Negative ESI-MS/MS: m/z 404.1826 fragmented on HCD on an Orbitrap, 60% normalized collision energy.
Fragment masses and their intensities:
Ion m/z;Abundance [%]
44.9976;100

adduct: [M+HCOO]-
neutral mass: 359.1845
precursor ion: C20H26N3O6-
fragments: 44.9976 CHO2-
formula: C19H25N3O4
rdbe: 9
groups: lactam; urea; benzene ring
smiles: C1C(CNC(=O)NC2CCCCC2)CC(=O)N1c1ccc2c(c1)OCO2
